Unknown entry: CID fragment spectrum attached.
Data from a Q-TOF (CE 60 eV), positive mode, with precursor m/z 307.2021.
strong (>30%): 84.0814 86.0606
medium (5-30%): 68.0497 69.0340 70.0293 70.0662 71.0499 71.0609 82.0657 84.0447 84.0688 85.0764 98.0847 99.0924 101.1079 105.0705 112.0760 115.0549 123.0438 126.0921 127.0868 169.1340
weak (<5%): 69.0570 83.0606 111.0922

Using [M+H]+, the arithmetic 307.2021 - 1.0073 gives 306.1948 Da for M.
Q: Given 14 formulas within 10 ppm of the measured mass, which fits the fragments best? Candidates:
C17H26N2O3 +1.6 ppm, 100%
C12H27ClN6O +4.4 ppm, 96%
C11H27N6O2P +4.9 ppm, 96%
C17H26N2O3 (+1.6 ppm, RDBE 6) gives the best fit to the product ions.
Major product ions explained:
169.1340 C9H17N2O+, loss of C8H10O2
101.1079 C5H13N2+, loss of C12H14O3
99.0924 C5H11N2+, loss of C12H16O3
86.0606 C4H8NO+, loss of C13H19NO2
84.0814 C5H10N+, loss of C12H17NO3
Compound: 4-(2-ethoxyphenoxy)-1-(2-methylpiperazin-1-yl)butan-1-one. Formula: C17H26N2O3. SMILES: CCOc1ccccc1OCCCC(=O)N1CCNCC1C.
